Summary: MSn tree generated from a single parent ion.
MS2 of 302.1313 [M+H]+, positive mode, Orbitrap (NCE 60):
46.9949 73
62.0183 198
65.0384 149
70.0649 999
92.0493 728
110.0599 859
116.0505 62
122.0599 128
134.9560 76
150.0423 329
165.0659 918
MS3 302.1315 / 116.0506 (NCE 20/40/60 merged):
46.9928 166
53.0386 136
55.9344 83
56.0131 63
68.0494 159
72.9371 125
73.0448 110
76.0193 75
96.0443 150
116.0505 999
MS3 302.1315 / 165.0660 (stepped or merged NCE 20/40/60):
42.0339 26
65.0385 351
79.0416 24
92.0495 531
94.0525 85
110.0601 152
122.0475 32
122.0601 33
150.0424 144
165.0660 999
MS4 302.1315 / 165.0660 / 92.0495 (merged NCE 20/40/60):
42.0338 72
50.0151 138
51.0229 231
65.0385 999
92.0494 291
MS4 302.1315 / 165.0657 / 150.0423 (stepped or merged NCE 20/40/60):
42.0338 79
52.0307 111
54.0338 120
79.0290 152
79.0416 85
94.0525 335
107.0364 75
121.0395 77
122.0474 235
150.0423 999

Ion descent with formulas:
C13H18F2N3O3+, minus C8H11FN2O2 gives C5H7FNO+
C13H18F2N3O3+, minus C5H9F2NO gives C8H9N2O2+, minus C2H3NO2 gives C6H6N+
C13H18F2N3O3+, minus C5H9F2NO gives C8H9N2O2+, minus CH3 gives C7H6N2O2+
formula	C13H17F2N3O3
smiles	COc1ccc(C)nc1NC(=O)N1CCC(OC(F)F)C1
